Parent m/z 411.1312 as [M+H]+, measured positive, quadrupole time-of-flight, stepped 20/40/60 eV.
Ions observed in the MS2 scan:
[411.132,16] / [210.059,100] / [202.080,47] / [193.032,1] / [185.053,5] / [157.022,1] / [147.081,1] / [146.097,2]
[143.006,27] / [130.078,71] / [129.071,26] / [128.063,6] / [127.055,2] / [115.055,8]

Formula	C20H24ClFN2O2S
Smiles	CC(C)(CNC1CCCc2ccc(S(N)(=O)=O)cc21)c1cccc(Cl)c1F
Name	8-{[2-(3-chloro-2-fluorophenyl)-2-methylpropyl]amino}-5,6,7,8-tetrahydronaphthalene-2-sulfonamide
